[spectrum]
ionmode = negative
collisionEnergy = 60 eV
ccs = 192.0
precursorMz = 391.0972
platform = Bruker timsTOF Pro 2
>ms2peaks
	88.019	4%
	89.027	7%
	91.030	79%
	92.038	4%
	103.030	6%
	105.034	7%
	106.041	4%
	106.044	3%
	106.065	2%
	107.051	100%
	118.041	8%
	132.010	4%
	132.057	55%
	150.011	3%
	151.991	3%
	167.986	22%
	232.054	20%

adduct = [M-H]-
formula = C21H17ClN4O2
groups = amide; benzene ring; pyridine; aryl chloride
smiles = Cc1ccc(Oc2ccc(Cl)cc2NC(=O)c2ccc3nnc(C)n3c2)cc1
